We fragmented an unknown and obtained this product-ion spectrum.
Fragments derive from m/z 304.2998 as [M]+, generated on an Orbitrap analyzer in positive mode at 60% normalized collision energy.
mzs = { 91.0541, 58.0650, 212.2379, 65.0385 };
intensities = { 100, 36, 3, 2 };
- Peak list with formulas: 212.2379 C14H30N+; 91.0541 C7H7+; 58.0650 C3H8N+
- Losses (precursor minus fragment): C7H8 (toluene) to 212.2379
- Identify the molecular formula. C21H38N+
- What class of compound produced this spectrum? Benzene and substituted derivatives / Phenylmethylamines
- Structural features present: quaternary ammonium; benzene ring; long alkyl chain
- Identify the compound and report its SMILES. CCCCCCCCCCCC[N+](C)(C)Cc1ccccc1
- Can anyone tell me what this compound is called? Benzododecinium
